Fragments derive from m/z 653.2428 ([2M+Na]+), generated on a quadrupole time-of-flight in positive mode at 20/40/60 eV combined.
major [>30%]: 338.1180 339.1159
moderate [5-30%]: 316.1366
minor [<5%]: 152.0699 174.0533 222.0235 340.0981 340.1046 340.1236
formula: C18H18FNO3
precursor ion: C36H36F2N2NaO6+
smiles: O1CCCC(NC(=O)Cc2cccc(O)c2)c2cccc(F)c21
